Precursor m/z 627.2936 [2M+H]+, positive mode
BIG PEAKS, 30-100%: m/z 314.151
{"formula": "C17H19N3O3", "fragments": "314.151 C17H20N3O3+", "instrument": "Bruker timsTOF Pro 2", "collision_energy": "20 eV", "ccs": "253.0"}
